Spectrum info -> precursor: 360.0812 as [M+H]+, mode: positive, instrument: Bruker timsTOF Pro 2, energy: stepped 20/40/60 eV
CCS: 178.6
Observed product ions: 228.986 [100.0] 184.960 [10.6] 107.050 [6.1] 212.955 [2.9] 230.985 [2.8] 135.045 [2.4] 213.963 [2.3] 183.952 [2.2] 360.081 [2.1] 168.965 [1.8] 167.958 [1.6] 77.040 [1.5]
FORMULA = C15H22BrNO4
SMILES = COc1cc(Br)c(CNCC2(O)CCOCC2)cc1OC
NAME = 4-({[(2-bromo-4,5-dimethoxyphenyl)methyl]amino}methyl)oxan-4-ol
